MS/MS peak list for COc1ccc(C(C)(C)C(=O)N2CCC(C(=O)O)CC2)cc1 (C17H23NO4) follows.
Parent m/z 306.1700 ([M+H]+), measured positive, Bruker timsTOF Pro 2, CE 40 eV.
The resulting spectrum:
**Tall** 121.0653 [C8H9O+], 149.0968 [C10H13O+]
**Medium** 109.0658 [C7H9O+], 170.1181 [C9H16NO2+]
**Short** 82.0659 [C5H8N+], 91.0551 [C7H7+], 128.0712 [C6H10NO2+]
